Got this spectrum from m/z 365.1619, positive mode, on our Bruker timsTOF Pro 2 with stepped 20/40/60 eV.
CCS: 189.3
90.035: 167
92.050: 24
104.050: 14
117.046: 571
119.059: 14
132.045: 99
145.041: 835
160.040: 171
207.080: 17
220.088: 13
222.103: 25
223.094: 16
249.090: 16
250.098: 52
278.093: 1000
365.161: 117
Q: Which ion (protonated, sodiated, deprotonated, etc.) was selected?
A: [M+H]+
Q: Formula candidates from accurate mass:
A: C13H20N10OS (+1.1 ppm), C20H20N4O3 (+3.0 ppm), C19H25ClF4 (-9.5 ppm); 78 CHNOPSFCl formulas within 10 ppm
Q: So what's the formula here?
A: C20H20N4O3
Q: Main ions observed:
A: 278.093 C16H12N3O2+; 250.098 C15H12N3O+; 160.040 C9H6NO2+; 145.041 C8H5N2O+; 132.045 C8H6NO+; 117.046 C7H5N2+
Q: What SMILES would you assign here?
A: Cc1ccc(NC(=O)c2ncc3ccccn23)cc1C(=O)N1CCOCC1
Q: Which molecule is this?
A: N-[4-methyl-3-(morpholine-4-carbonyl)phenyl]imidazo[1,5-a]pyridine-3-carboxamide
